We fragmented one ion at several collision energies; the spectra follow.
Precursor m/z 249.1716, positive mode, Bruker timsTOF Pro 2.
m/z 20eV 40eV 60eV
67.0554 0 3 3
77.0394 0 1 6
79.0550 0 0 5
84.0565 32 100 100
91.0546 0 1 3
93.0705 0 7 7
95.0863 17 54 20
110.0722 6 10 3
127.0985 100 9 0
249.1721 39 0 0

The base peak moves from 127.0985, C5H11N4+, at the lowest energy to 84.0565, C3H6N3+, at the highest.
Question: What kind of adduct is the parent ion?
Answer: [M+H]+
Question: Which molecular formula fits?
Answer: C13H20N4O
Question: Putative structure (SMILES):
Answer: CC(NC(=O)C1CC=CCC1C)c1nncn1C
